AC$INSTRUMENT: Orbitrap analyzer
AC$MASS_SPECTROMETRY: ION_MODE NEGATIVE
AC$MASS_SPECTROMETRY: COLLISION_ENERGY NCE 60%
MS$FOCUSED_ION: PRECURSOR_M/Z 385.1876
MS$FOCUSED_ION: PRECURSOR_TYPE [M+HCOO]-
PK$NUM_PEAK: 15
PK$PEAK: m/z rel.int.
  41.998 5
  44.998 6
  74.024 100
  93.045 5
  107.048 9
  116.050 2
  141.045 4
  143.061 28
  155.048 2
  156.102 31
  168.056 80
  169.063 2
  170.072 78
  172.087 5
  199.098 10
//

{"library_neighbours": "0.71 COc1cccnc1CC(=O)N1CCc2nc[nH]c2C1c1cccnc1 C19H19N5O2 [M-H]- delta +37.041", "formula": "C19H24N4O2", "diagnostic_ions": "41.998 = cyanate", "smiles": "O=C(COC1CCCCC1)N1CCc2[nH]cnc2C1c1cccnc1"}
